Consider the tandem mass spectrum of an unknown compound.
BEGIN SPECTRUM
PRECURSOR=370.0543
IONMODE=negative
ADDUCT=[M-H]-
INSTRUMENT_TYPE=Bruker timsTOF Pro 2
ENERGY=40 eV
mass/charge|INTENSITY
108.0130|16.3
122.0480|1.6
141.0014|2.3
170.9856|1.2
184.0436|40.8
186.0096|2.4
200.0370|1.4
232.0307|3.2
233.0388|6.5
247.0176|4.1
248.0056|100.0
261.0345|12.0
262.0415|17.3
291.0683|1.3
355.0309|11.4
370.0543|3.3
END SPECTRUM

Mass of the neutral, [M-H]- basis: 370.0543 + 1.0073 = 371.0616 Da
formula_candidates=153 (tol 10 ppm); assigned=C14H17N3O5S2; error=+1.7 ppm; rdbe=8
Formulas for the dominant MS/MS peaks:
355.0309 C13H13N3O5S2-, loss of a methyl radical (CH3)
262.0415 C12H10N2O3S-, loss of C2H6NO2S
261.0345 C12H9N2O3S-, loss of C2H7NO2S
248.0056 C8H10NO4S2-, loss of C6H6N2O
233.0388 C11H9N2O2S-, loss of C3H7NO3S
184.0436 C8H10NO2S-, loss of C6H6N2O3S
108.0130 C2H6NO2S-, loss of C12H10N2O3S
Candidate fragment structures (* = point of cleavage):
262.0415 *c1cccc(S(=O)(=O)Nc2ccc(OC)nc2)c1
261.0345 *c1cccc(S(=O)(=O)Nc2ccc(OC)nc2)c1
248.0056 *S(=O)(=O)c1cccc(S(=O)(=O)N(C)C)c1
233.0388 *c1cccc(S(=O)(=O)Nc2ccc(*)nc2)c1
We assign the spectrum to N3-(6-methoxypyridin-3-yl)-N1,N1-dimethylbenzene-1,3-disulfonamide, formula C14H17N3O5S2, SMILES COc1ccc(NS(=O)(=O)c2cccc(S(=O)(=O)N(C)C)c2)cn1.
